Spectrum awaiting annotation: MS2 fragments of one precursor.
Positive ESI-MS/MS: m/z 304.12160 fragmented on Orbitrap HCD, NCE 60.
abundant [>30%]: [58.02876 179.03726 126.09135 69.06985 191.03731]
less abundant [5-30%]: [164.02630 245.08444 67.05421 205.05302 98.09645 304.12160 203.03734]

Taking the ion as [M+H]+, the neutral mass is 304.12160 - 1.0073 = 303.1143 Da.
Accurate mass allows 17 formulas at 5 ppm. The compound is C16H18ClN3O (+1.6 ppm, 9 rings plus double bonds).
Subformula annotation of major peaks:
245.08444 C14H14ClN2+, loss of C2H5NO
205.05302 C11H10ClN2+, loss of C5H9NO
191.03731 C10H8ClN2+, loss of C6H11NO
179.03726 C9H8ClN2+, loss of C7H11NO
164.02630 C9H7ClN+, loss of C7H12N2O
126.09135 C7H12NO+, loss of C9H7ClN2
69.06985 C5H9+, loss of C11H10ClN3O
67.05421 C5H7+, loss of C11H12ClN3O
58.02876 C2H4NO+, loss of C14H15ClN2
What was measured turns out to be CNC(=O)C1CCN(c2ccnc3c(Cl)cccc23)CC1, i.e. C16H18ClN3O.
